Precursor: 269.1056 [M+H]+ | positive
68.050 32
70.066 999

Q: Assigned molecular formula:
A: C13H17ClN2O2
Q: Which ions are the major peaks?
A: 70.066 C4H8N+, 68.050 C4H6N+
Q: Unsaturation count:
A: 6
Q: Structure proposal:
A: O=C(NCCOc1cccc(Cl)c1)C1CCCN1
Q: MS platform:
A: Bruker timsTOF Pro 2
Q: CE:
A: 40 eV
Q: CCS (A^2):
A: 156.5
